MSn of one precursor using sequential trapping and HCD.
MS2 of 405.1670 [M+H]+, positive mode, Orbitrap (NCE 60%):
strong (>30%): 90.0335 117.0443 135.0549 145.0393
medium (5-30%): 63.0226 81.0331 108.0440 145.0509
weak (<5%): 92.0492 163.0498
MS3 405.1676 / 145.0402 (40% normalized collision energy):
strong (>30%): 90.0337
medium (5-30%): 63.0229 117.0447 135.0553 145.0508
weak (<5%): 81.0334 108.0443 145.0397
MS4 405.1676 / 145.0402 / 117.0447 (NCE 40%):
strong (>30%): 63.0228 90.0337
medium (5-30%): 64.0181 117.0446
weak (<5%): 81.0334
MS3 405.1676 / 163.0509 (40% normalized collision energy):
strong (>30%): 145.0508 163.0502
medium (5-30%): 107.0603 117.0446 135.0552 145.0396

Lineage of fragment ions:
C21H21N6O3+, minus C13H16N4O2 gives C8H5N2O+, minus CO gives C7H5N2+
C21H21N6O3+, minus C13H14N4O gives C8H7N2O2+
Q: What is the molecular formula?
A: C21H20N6O3
Q: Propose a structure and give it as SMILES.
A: O=C1COCC(CC2CN(C(=O)c3cccc(-n4cnnn4)c3)c3ccccc32)N1
